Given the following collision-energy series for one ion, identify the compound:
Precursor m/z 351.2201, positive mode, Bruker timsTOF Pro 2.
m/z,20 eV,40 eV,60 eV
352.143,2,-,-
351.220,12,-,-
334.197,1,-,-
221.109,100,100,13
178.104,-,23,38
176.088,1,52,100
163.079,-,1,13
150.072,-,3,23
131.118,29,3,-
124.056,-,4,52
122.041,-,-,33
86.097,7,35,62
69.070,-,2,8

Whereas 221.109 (C12H14FN2O+) is the most intense fragment under gentle conditions, 176.088 (C11H11FN+) prevails under harsh ones.
In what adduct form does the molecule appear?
[M+H]+
What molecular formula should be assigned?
C18H27FN4O2
Best-matching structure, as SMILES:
CC(C)(C)C(NC(=O)NCC1CCN(c2ccc(F)cc2)C1)C(N)=O
